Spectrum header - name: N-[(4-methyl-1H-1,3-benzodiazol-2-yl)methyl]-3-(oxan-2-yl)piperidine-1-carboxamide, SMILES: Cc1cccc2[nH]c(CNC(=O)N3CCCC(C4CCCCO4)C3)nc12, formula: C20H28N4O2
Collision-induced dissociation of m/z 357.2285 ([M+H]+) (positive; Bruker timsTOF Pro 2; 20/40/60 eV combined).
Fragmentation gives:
{91.0547, 0.02}
{118.0655, 0.06}
{145.0765, 0.86}
{170.1545, 1.00}
{188.0824, 0.69}
{357.2290, 0.09}
